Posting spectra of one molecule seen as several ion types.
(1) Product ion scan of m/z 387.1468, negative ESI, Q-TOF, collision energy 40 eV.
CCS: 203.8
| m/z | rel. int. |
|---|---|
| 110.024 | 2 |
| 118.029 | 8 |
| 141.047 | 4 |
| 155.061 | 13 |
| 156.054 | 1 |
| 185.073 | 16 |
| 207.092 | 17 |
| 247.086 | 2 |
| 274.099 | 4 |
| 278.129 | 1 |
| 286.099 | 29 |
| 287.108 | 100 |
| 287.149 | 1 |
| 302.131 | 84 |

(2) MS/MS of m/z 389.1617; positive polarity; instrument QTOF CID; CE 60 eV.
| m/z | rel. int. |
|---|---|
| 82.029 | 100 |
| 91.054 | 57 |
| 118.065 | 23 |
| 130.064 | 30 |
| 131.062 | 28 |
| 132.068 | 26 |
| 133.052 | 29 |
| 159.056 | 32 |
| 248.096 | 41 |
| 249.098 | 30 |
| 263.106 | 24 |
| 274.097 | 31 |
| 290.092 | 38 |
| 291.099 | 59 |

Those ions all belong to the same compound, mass 388.1541 from 387.1468 as [M-H]-, 388.1544 from 389.1617 as [M+H]+.
Formula: C22H20N4O3
Fragments: from the [M+H]+ precursor, 290.092 C17H12N3O2+, 274.097 C17H12N3O+, 248.096 C16H12N2O+, 91.054 C7H7+, 82.029 C4H4NO+
Name: N-[3-(2-methoxyphenyl)-1-(4-methylphenyl)-1H-pyrazol-5-yl]-3-methyl-1,2-oxazole-5-carboxamide
Smiles: COc1ccccc1-c1cc(NC(=O)c2cc(C)no2)n(-c2ccc(C)cc2)n1
